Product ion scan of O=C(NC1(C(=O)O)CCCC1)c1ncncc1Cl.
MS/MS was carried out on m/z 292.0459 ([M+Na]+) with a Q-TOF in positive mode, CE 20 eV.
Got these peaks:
+++ (over 30%):
106.063, 180.978, 292.047
++ (5 to 30%):
107.050, 178.068, 194.082
+ (up to 5%):
136.987, 179.074
Ion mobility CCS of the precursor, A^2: 164.4
